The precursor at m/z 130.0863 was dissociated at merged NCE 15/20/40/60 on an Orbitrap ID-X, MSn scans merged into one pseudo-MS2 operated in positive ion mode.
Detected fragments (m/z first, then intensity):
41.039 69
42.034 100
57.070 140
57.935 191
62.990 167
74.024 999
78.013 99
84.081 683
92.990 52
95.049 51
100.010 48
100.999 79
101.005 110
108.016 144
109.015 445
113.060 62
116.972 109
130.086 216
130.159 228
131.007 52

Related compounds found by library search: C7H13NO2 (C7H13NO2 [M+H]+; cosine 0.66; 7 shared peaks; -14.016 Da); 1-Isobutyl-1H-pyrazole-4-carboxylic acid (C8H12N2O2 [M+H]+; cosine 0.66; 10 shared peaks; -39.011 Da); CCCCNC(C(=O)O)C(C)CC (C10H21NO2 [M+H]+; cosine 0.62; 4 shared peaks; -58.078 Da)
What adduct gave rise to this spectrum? [M+H-H2O]+
Which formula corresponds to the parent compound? C6H13NO3
Assign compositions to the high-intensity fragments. 84.081 C5H10N+, 74.024 C2H4NO2+, 57.070 C4H9+, 42.034 C2H4N+, 41.039 C3H5+
Are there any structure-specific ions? 57.070 = butyl cation
Ontology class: Organic acids and derivatives > Carboxylic acids and derivatives > Amino acids, peptides, and analogues
Contained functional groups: carboxylic acid, alcohol, primary amine
Inferred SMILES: CC(O)C(C)C(N)C(=O)O
Name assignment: Hydroxyisoleucine
Known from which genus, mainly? Trigonella
